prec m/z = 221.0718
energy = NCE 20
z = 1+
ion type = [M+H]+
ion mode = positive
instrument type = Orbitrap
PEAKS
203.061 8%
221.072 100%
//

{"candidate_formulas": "C11H9FN2O2 (-1.3 ppm), C14H8N2O (+3.9 ppm), C13H13ClO (-4.4 ppm); 6 CHNOPSFCl formulas within 5 ppm", "formula": "C11H9FN2O2", "precursor_ion": "C11H10FN2O2+", "smiles": "Cc1cc(C(=O)O)nn1-c1cccc(F)c1"}
